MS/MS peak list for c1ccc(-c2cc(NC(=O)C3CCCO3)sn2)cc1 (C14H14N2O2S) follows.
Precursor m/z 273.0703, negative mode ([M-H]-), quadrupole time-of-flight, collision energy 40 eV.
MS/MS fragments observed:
[81.9759,7]
[138.0556,6]
[175.0336,100]
[203.0290,6]
[273.0697,63]
CCS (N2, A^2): 166.0
